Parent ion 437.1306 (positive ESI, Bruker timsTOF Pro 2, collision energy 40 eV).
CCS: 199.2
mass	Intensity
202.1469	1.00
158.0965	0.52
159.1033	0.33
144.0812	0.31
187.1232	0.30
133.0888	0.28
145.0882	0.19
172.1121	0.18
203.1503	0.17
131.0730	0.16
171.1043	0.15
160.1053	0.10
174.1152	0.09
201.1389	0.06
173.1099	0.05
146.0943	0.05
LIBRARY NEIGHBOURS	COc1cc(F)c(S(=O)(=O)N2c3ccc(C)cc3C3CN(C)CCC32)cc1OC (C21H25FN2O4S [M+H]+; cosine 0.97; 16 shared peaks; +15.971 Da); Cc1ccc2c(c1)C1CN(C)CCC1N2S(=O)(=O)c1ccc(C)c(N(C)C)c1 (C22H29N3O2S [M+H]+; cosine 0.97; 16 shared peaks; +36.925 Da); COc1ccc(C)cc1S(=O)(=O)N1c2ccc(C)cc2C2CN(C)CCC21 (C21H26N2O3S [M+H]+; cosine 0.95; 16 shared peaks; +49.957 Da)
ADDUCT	[M+H]+
NEUTRAL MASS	436.1224
FORMULA	C21H25ClN2O4S
FRAGMENTS	202.1469 C13H18N2+, 187.1232 C12H15N2+, 158.0965 C11H12N+, 144.0812 C10H10N+, 133.0888 C9H11N+
SMILES	COc1cc(Cl)c(S(=O)(=O)N2c3ccc(C)cc3C3CN(C)CCC32)cc1OC
NAME	(4aR,9bS)-5-(2-chloro-4,5-dimethoxybenzenesulfonyl)-2,8-dimethyl-1H,2H,3H,4H,4aH,5H,9bH-pyrido[4,3-b]indole
